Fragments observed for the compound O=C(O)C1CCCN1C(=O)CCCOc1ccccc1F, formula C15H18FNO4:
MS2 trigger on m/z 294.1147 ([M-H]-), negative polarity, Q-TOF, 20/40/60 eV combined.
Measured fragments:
91.018 (5), 111.025 (100), 114.056 (83), 182.082 (8), 294.115 (21)
CCS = 246.7
